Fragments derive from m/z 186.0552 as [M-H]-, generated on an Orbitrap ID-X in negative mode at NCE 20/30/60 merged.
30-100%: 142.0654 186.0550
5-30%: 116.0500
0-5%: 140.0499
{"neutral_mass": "187.0633", "candidate_formulas": "C6H10ClN5 (0.0 ppm), C6H9F4NO (+2.4 ppm), C11H9NO2 (-4.6 ppm)", "formula": "C11H9NO2", "precursor_ion": "C11H8NO2-", "fragments": "142.0654 C10H8N-; 116.0500 C8H6N-", "neutral_losses": "CO2 (carbon dioxide) to 142.0654", "groups": "carboxylic acid; benzene ring; indole", "smiles": "O=C(O)C=Cc1c[nH]c2ccccc12", "name": "3-Indoleacrylic acid", "main_genus": "Chondria"}
